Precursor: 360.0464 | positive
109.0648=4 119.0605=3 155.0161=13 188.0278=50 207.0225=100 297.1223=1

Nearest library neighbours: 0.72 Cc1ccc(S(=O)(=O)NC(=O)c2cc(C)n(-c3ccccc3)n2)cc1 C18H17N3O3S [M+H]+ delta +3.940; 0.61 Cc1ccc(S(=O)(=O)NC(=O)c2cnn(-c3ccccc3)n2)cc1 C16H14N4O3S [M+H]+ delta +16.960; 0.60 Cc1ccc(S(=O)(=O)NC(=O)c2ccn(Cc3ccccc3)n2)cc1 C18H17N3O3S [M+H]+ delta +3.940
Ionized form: [M+H]+
If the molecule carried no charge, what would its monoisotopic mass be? 359.0398
Q: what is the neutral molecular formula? C16H13N3O3S2
Formula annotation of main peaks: 188.0278 C9H6N3S+; 155.0161 C7H7O2S+
Equivalents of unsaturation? 12
Which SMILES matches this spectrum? Cc1ccc(S(=O)(=O)NC(=O)c2csc(-c3ccccn3)n2)cc1
Instrument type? Orbitrap ID-X
Energy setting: NCE 20%
